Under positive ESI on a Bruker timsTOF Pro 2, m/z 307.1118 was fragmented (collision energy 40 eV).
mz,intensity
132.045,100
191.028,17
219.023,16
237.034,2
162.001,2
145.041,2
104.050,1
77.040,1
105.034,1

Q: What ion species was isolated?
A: [M+H]+
Q: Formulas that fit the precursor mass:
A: C15H18N2O3S (+2.3 ppm), C12H17ClF2N4O (-4.5 ppm), C17H19ClO3 (+7.4 ppm), C15H21ClF2S (+8.1 ppm), C10H22ClF2N2O2P (-9.9 ppm); 51 CHNOPSFCl formulas within 10 ppm
Q: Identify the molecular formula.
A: C15H18N2O3S
Q: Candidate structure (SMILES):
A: CC(C)CCn1c(SCC(=O)O)nc2ccccc2c1=O
